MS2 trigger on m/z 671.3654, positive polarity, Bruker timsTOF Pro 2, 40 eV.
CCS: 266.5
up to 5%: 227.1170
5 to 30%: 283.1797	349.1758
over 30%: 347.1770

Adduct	[2M+Na]+
Formula	C17H28N2O2S
